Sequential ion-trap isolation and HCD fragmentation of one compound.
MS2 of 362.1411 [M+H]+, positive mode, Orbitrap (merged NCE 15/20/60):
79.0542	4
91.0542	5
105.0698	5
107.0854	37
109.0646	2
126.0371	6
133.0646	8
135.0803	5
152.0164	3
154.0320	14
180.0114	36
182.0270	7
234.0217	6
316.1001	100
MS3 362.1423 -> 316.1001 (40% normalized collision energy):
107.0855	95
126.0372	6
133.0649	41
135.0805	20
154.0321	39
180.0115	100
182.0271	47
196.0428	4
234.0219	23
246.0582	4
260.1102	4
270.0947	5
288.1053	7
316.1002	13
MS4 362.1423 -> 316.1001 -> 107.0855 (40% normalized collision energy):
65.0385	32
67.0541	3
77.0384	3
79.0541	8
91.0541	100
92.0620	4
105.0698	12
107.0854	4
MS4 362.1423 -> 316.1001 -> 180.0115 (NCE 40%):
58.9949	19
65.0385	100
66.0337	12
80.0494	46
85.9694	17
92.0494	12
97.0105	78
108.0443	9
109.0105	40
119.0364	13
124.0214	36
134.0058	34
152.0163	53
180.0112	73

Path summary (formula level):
C19H24NO4S+ -(C2H6O)-> C17H18NO3S+ -(C9H7NO3S)-> C8H11+
C19H24NO4S+ -(C2H6O)-> C17H18NO3S+ -(C9H12O)-> C8H6NO2S+
- Identify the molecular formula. C19H23NO4S
- In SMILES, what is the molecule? CCOC(=O)c1c(N2C(=O)C3CC(C)=C(C)CC3C2=O)sc(C)c1C
